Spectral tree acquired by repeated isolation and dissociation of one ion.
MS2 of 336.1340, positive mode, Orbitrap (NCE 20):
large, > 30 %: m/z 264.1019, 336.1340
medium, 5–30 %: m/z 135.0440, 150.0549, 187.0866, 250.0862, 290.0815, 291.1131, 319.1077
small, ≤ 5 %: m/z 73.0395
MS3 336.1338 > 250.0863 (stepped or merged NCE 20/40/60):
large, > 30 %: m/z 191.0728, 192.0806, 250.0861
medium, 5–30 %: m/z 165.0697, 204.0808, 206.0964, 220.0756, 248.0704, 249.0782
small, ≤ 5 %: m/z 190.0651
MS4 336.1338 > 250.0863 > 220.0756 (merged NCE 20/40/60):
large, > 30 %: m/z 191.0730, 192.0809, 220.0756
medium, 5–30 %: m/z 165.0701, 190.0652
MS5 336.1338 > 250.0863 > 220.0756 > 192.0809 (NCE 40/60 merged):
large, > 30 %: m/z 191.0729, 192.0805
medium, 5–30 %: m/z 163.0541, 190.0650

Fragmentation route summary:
C19H18N3O3+ -(C3H6N2O)-> C16H12NO2+ -(CH2O)-> C15H10NO+ -(CO)-> C14H10N+
Question: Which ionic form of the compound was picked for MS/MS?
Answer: [M+H]+
Question: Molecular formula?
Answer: C19H17N3O3
Question: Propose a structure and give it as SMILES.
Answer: NC(=O)C1Cc2c([nH]c3ccccc23)C(c2ccc3c(c2)OCO3)N1
